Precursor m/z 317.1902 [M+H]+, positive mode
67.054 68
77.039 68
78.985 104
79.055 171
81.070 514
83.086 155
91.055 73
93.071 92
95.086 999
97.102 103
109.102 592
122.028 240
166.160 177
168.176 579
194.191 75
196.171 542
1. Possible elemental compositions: C13H22F2N6O (+1.9 ppm), C15H28N2O3S (+2.7 ppm), C8H25FN8O2S (+7.6 ppm); 21 CHNOPSFCl formulas within 10 ppm
2. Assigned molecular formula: C15H28N2O3S
3. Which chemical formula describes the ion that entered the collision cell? C15H29N2O3S+
4. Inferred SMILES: CC(NS(C)(=O)=O)C(=O)N1CCCC2(CCCCCC2)C1
5. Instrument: Bruker timsTOF Pro 2
6. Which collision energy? 60 eV
7. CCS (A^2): 173.7
